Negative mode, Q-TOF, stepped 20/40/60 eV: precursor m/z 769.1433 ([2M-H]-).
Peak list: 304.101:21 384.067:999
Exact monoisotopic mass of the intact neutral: 385.0751
Determine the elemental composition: C17H20ClNO5S
Rings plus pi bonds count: 8
Identify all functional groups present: carboxylic acid, amide, sulfone, benzene ring, pyrrolidine, aryl chloride
Compound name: 1-(2-chloro-5-methanesulfonylbenzoyl)-octahydro-1H-indole-2-carboxylic acid
Structure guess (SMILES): O=S(C)(=O)c1ccc(Cl)c(C(=O)N2C(C(=O)O)CC3CCCCC32)c1
